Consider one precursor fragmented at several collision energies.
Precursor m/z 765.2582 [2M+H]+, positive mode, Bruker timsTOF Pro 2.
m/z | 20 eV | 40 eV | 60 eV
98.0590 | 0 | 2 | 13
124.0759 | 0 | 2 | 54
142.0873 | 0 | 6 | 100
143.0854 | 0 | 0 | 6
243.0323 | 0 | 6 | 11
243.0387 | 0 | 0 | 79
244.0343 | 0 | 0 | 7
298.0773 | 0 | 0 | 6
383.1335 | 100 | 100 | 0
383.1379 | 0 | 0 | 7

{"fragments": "124.0759 C7H10NO+, 98.0590 C5H8NO+", "formula": "C17H17F3N4O3", "smiles": "O=C(c1ccc2[nH]c(=O)n(CC(F)(F)F)c2c1)N1CC(N2CCCC2=O)C1"}
